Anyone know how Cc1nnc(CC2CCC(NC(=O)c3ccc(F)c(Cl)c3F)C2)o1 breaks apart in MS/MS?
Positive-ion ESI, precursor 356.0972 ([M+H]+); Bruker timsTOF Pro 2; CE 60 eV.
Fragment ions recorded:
pic 65.0388 / 24 = C5H5+
pic 67.0547 / 162 = C5H7+
pic 77.0387 / 22 = C6H5+
pic 79.0540 / 48 = C6H7+
pic 81.0703 / 58 = C6H9+
pic 96.9848 / 92
pic 99.0559 / 197 = C4H7N2O+
pic 112.0127 / 60
pic 146.9816 / 632 = C6H2ClF2+
pic 165.1026 / 33 = C9H13N2O+
pic 174.9765 / 999 = C7H2ClF2O+
